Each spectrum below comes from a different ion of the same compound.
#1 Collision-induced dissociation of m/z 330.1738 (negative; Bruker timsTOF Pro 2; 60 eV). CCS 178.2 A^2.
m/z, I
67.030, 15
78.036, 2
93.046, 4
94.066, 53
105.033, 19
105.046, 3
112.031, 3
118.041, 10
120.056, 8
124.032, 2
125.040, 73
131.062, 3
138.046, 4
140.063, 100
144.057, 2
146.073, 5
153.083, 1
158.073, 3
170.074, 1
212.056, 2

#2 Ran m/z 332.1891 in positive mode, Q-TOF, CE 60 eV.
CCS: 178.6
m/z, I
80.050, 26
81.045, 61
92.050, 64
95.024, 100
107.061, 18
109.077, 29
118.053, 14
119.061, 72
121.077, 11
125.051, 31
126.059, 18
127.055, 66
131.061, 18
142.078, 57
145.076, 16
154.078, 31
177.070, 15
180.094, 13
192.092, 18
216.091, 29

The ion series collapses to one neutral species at 331.1811 from 330.1738 as [M-H]-, 331.1818 from 332.1891 as [M+H]+.
1. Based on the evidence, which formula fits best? C17H22FN5O
2. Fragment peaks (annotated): from the [M-H]- precursor, 146.073 C8H8N3-, 140.063 C6H7FN3-, 120.056 C6H6N3-, 118.041 C6H4N3-, 67.030 C3H3N2-
3. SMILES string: n1ccc(C2OCCC2Nc2ncnc(CC)c2F)n1CC1CC1
